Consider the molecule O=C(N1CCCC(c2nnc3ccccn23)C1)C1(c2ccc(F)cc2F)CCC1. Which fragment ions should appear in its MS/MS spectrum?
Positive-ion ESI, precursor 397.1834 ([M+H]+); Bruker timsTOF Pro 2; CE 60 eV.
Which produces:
low, 0-5%: 93.0454 / 94.0532 / 99.0235 / 132.0565 / 134.0723 / 146.0538 / 147.0362 / 165.0521 [C10H7F2+] / 172.0878 / 186.1043. mid, 5-30%: 119.0301 / 133.0646 [C9H9O+] / 146.0723 / 147.0632 / 152.0443 [C9H6F2+] / 203.1303. high, 30-100%: 127.0367 [C7H5F2+] / 139.0363 [C8H5F2+] / 167.0679 [C10H9F2+] / 174.1037.
